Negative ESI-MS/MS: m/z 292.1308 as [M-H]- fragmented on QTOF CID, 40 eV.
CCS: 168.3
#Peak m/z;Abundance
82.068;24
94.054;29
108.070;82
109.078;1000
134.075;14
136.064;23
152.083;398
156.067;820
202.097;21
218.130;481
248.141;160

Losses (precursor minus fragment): CO2 (carbon dioxide) to 248.141. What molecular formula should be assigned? C14H19N3O4. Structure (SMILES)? CC(C)c1nc(C(=O)N2CC3COCC3(C(=O)O)C2)c[nH]1.
